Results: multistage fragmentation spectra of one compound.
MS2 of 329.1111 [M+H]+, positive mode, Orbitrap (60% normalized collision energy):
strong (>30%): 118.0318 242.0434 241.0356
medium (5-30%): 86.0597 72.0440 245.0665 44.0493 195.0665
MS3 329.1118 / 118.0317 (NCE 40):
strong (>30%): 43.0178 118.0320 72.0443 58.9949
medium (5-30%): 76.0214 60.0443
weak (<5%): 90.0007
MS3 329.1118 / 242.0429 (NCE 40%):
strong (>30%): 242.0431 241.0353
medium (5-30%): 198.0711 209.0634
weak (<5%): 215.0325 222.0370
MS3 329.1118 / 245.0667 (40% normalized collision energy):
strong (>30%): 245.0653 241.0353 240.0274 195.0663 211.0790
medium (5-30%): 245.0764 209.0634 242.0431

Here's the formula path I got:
C18H18FN2OS+, minus C14H10FN gives C4H8NOS+
C18H18FN2OS+, minus C4H9NO gives C14H9FNS+
Question: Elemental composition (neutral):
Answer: C18H17FN2OS
Question: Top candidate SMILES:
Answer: [nH]1c(-c2ccc(F)cc2)c(SCCNC(C)=O)c2ccccc12
